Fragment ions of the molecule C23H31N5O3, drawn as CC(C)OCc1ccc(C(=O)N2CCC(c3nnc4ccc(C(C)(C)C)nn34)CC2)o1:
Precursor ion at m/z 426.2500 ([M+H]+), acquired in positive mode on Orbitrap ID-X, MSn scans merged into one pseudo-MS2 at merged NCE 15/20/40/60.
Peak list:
<mz_array>366.192 109.028 177.113 426.250 82.065 57.070 284.151 258.171 81.033 53.039 162.091 190.086</mz_array>
<intensity_array>100.0 31.1 17.8 17.5 10.4 9.7 8.6 7.4 6.4 5.9 5.0 4.0</intensity_array>
